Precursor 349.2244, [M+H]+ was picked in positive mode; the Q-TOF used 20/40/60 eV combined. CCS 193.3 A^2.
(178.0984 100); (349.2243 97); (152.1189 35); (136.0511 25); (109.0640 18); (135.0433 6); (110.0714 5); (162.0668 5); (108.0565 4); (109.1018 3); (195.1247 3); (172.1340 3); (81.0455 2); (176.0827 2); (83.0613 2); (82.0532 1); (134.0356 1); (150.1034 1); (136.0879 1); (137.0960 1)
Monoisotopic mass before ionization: 348.2161. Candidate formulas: C18H28N4O3 (+2.8 ppm), C12H29N8O2P (+5.8 ppm), C15H32N4O3S (-6.9 ppm), C15H29F5N2O (-8.3 ppm), C16H27F3N4O (+9.8 ppm); 21 CHNOPSFCl formulas within 10 ppm. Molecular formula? C18H28N4O3. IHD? 7. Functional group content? carboxylic acid; urea; pyrimidine. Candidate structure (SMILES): n1cc(NC(=O)NC(C)C2CC(C(=O)O)C2(C)C)cnc1CC(C)C.
